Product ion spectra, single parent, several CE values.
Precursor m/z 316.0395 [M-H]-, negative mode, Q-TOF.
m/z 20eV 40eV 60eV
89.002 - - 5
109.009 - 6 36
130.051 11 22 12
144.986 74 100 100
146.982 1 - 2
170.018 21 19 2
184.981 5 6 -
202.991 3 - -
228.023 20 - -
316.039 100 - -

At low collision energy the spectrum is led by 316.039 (C13H12ClFNO5-); at high energy, 144.986 (C6H3ClFO-) takes over.
Neutral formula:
C13H13ClFNO5
Known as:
4-[2-(3-chloro-4-fluorophenoxy)acetyl]morpholine-2-carboxylic acid
Putative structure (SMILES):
O=C(O)C1CN(C(=O)COc2ccc(F)c(Cl)c2)CCO1
